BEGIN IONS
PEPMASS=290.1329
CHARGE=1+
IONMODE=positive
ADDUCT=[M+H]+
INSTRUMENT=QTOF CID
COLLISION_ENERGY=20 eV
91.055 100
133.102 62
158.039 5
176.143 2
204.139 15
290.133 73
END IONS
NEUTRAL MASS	289.1249
PRECURSOR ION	C15H20N3OS+
FRAGMENTS	204.139 C13H18NO+; 133.102 C10H13+; 91.055 C7H7+
DIAGNOSTIC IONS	91.055 = benzyl/tropylium
FORMULA	C15H19N3OS
RDBE	8
GROUPS	amide, benzene ring
NAME	N-ethyl-N-(1-phenylbutan-2-yl)-1,2,3-thiadiazole-5-carboxamide
SMILES	CCC(Cc1ccccc1)N(CC)C(=O)c1cnns1
